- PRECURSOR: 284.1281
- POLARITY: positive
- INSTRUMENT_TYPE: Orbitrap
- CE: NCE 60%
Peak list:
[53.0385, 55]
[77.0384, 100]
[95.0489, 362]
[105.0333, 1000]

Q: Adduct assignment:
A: [M+H]+
Q: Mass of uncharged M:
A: 283.1208
Q: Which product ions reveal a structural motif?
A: 105.0333 = benzoyl, 77.0384 = phenyl
Q: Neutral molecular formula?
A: C17H17NO3
Q: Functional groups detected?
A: ester; amide; methoxy; benzene ring
Q: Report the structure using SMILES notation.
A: COC(=O)C(Cc1ccccc1)NC(=O)c1ccccc1
Q: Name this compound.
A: N-Benzoyl-L-Phenylalanine Methyl Ester
